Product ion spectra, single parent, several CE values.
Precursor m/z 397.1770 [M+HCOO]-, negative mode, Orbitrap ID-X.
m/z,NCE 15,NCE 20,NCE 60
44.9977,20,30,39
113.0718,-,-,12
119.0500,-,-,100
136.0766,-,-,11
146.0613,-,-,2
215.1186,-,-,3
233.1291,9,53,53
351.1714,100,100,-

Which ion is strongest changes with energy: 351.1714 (C21H23N2O3-) at the low end, 119.0500 (C8H7O-) at the high end.
Q: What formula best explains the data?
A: C21H24N2O3
Q: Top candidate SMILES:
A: C(=O)(NC(C)c1cccc(O)c1)C1CCCN1C(=O)Cc1ccccc1
